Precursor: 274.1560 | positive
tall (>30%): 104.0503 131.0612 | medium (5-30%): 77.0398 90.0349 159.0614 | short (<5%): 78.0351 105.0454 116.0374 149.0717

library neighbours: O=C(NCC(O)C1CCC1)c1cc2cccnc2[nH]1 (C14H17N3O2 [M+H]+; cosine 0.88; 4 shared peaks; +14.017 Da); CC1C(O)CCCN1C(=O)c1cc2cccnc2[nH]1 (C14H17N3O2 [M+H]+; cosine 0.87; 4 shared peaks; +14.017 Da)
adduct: [M+H]+
candidate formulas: C15H19N3O2 (+3.6 ppm), C9H21F2N3O4 (-4.7 ppm), C10H20ClN7 (+6.8 ppm), C10H19F4N3O (+8.4 ppm), C8H16FN9O (+9.3 ppm); 14 CHNOPSFCl formulas within 10 ppm
formula: C15H19N3O2
precursor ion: C15H20N3O2+
diagnostic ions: 77.0398 = phenyl
smiles: C1CC(CO)CCN1C(=O)c1cccc2[nH]c(C)nc12
instrument: Bruker timsTOF Pro 2
collision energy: 60 eV
ccs: 168.3
